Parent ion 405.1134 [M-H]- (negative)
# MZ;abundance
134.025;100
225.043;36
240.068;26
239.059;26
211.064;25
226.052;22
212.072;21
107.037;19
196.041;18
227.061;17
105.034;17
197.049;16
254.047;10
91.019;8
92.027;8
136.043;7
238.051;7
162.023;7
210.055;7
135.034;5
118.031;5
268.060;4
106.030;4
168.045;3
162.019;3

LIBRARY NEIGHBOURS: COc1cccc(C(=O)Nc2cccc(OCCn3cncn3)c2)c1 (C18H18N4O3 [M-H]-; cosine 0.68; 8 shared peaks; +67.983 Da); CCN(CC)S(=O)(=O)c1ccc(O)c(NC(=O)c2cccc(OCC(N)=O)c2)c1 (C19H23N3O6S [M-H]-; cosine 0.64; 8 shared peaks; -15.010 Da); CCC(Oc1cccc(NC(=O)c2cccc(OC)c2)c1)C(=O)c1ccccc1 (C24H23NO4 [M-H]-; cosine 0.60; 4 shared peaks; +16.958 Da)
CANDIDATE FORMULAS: C19H22N2O6S (+2.0 ppm), C12H14F4N10O2 (-7.5 ppm), C14H26ClF3N4S2 (-8.1 ppm); 189 CHNOPSFCl formulas within 10 ppm
FORMULA: C19H22N2O6S
SMILES: CCN(CC)S(=O)(=O)c1cc(C(=O)Nc2ccc3c(c2)OCO3)ccc1OC
INSTRUMENT: Bruker timsTOF Pro 2
COLLISION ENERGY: 60 eV
CCS: 200.4
